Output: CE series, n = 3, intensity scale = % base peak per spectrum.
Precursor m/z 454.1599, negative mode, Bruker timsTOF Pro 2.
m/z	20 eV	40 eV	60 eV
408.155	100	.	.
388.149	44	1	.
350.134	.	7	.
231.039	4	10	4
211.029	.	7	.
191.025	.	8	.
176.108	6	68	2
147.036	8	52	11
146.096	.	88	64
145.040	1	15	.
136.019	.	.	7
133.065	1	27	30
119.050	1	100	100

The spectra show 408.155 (C20H21F3N3O3-) as the strongest signal at low energy, with 119.050 (C8H7O-) taking its place at high energy.
- Precursor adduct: [M+HCOO]-
- Fragment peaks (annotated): 408.155 C20H21F3N3O3-, 176.108 C11H14NO-, 146.096 C10H12N-, 145.040 C8H5N2O-, 133.065 C9H9O-, 119.050 C8H7O-
- Based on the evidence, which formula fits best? C20H22F3N3O3
- Structure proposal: CC1(c2ccccc2)CN(C(=O)NCc2cccnc2OCC(F)(F)F)CCO1
